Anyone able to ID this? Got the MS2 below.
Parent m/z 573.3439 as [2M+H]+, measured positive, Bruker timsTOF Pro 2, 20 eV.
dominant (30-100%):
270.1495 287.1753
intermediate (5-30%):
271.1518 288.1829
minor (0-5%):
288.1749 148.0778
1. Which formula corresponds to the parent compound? C17H22N2O2
2. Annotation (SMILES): NCc1ccc2c(c1)OCCN2C(=O)C1C2CCCCC21
